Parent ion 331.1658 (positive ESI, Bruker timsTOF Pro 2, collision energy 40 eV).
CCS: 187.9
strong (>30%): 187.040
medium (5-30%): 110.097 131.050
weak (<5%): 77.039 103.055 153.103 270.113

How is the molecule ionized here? [M+H]+. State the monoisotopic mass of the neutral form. 330.1580. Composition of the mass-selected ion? C18H23N2O4+. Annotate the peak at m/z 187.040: C11H7O3+. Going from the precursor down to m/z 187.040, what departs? C7H16N2O. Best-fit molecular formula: C18H22N2O4. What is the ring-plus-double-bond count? 9. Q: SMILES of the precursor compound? CN1CCC(O)(CNC(=O)c2ccc(Oc3ccccc3)o2)CC1. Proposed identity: N-[(4-hydroxy-1-methylpiperidin-4-yl)methyl]-5-phenoxyfuran-2-carboxamide.
